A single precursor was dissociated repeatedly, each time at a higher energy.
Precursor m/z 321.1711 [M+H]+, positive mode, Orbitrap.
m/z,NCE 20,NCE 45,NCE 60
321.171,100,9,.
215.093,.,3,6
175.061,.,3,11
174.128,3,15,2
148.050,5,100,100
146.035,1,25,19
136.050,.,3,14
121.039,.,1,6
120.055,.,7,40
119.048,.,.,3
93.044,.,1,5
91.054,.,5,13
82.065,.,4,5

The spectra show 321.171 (C19H21N4O+) as the strongest signal at low energy, with 148.050 (C7H6N3O+) taking its place at high energy.
What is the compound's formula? C19H20N4O
Predicted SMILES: CC1CN(C(=O)c2cnc3nc[nH]c3c2)CCC1c1ccccc1
